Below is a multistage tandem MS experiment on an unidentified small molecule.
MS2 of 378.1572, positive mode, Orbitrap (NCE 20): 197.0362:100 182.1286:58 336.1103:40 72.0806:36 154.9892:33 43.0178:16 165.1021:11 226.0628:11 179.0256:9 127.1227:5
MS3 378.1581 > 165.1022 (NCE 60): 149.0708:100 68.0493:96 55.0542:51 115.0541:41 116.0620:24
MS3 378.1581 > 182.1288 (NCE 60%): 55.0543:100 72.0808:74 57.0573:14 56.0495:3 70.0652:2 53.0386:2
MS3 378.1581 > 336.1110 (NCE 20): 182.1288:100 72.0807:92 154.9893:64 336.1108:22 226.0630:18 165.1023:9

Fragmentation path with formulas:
C19H25ClN3O3+ -(C10H12ClNO2)-> C9H13N2O+
C19H25ClN3O3+ -(C10H9ClO2)-> C9H16N3O+
C19H25ClN3O3+ -(C3H6)-> C16H19ClN3O3+
- Ionization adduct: [M+H]+
- Which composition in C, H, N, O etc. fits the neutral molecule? C19H24ClN3O3
- Annotated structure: CC(C)Oc1ccc(Cl)cc1C(=O)NC(c1nc(C2CC2)no1)C(C)C
